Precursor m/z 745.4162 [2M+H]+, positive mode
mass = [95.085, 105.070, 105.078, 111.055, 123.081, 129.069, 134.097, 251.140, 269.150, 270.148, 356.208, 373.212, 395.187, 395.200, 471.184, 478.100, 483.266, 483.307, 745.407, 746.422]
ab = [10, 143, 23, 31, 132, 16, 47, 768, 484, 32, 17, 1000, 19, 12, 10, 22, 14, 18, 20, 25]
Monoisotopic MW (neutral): 372.2049. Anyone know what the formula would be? C21H28N2O4. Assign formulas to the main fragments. 373.212 C21H29N2O4+, 269.150 C13H21N2O4+, 251.140 C13H19N2O3+. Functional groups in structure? carboxylic acid, amide, lactam, benzene ring. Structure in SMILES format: CC(c1ccccc1)N1CC(C(=O)NC2CCCCCC2C(=O)O)CC1=O. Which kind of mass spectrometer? Bruker timsTOF Pro 2. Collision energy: 20/40/60 eV combined. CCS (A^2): 278.2.
